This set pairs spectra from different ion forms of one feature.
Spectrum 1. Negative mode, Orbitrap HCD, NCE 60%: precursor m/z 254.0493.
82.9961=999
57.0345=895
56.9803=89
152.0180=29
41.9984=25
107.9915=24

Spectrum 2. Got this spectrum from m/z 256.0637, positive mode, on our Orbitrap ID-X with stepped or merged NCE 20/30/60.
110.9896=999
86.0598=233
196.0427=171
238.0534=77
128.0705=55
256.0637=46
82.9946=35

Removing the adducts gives 255.0566 from 254.0493 as [M-H]-, 255.0564 from 256.0637 as [M+H]+.
{"formula": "C11H13NO4S", "fragments": "from the [M+H]+ precursor, 238.0534 C11H12NO3S+, 196.0427 C9H10NO2S+, 128.0705 C6H10NO2+, 110.9896 C5H3OS+, 86.0598 C4H8NO+", "smiles": "O=C(O)CC1COCCN1C(=O)c1ccsc1"}
